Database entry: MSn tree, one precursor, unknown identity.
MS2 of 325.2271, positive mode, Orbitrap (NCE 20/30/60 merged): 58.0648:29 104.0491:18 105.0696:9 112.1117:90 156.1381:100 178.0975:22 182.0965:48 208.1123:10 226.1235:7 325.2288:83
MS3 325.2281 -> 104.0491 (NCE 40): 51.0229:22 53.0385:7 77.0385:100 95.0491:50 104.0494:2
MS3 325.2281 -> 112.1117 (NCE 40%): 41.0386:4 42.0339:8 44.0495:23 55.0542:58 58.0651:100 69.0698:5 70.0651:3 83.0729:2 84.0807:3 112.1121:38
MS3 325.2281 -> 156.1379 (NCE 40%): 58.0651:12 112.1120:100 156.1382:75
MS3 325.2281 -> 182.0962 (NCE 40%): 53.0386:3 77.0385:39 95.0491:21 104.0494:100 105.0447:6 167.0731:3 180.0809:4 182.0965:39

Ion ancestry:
C21H29N2O+ -(C14H23NO)-> C7H6N+
C21H29N2O+ -(C14H15NO)-> C7H14N+
C21H29N2O+ -(C12H11N)-> C9H18NO+
C21H29N2O+ -(C8H17NO)-> C13H12N+
Q: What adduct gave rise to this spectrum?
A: [M+H]+
Q: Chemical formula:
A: C21H28N2O
Q: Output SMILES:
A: OC(CN1CCCCCC1)CN(c1ccccc1)c1ccccc1
Q: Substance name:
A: 1-(1-azepanyl)-3-(diphenylamino)-2-propanol
